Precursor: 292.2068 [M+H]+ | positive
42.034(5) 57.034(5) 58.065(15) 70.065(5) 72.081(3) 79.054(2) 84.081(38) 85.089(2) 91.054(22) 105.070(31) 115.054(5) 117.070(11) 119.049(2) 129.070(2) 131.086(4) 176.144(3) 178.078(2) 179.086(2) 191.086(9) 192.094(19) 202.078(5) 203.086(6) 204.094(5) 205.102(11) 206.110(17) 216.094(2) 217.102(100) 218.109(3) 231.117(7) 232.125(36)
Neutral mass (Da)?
291.1987
Formula:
C21H25N
Precursor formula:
C21H26N+
Give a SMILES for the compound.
CN(C)CCC=C1c2ccccc2C(C)(C)c2ccccc21
So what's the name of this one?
Melitracen
MS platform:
Orbitrap ID-X
Energy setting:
60% (normalized)
